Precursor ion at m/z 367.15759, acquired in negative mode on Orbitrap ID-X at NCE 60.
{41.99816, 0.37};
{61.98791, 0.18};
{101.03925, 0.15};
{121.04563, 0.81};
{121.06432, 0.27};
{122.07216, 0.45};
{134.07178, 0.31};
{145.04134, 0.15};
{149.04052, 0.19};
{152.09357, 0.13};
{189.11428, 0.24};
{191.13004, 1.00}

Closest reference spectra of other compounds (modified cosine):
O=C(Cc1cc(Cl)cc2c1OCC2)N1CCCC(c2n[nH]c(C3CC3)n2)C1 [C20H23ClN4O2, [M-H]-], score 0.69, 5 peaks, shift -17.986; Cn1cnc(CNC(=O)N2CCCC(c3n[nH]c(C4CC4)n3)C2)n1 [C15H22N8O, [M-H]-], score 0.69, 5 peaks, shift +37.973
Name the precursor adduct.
[M-H]-
So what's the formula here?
C20H21FN4O2
Top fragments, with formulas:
191.13004 C10H15N4-; 134.07178 C7H8N3-; 122.07216 C6H8N3-; 121.04563 C8H6F-; 41.99816 CNO-
Key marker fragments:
41.99816 = cyanate
Functional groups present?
amide, benzene ring, piperidine, furan, aryl fluoride
Propose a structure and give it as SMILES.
Cc1c(C(=O)N2CCCC(c3n[nH]c(C4CC4)n3)C2)oc2ccc(F)cc12
